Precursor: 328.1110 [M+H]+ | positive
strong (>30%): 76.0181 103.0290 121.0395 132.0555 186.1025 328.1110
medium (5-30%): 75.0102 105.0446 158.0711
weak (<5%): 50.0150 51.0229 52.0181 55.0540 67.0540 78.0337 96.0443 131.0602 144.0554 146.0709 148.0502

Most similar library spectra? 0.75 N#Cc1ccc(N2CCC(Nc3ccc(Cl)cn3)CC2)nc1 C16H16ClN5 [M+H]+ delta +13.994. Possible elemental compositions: C17H17N3O2S (-1.3 ppm), C8H19FN7O2PS (-1.6 ppm), C19H18ClNO2 (+3.4 ppm), C13H20ClF2NO4 (-3.6 ppm), C11H23Cl2N5S (-4.3 ppm); 30 CHNOPSFCl formulas within 5 ppm. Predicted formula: C17H17N3O2S. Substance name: 6-[4-(Benzenesulfonyl)piperidin-1-yl]pyridine-2-carbonitrile. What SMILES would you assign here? N#Cc1cccc(N2CCC(S(=O)(=O)c3ccccc3)CC2)n1. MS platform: Orbitrap ID-X, MSn scans merged into one pseudo-MS2. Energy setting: NCE 20/30/40/60 merged.
